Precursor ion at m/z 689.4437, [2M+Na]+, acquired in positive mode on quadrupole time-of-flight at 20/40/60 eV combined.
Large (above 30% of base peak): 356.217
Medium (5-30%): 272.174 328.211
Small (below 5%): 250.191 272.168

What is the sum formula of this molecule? C16H27N7O. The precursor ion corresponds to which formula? C32H54N14NaO2+. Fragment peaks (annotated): 356.217 C16H27N7NaO+; 272.174 C14H23N3NaO+. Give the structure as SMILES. N1(C)CCC(C(=O)N2CCC3(CCN(Cc4nnn(C)n4)C3)C2)C1.
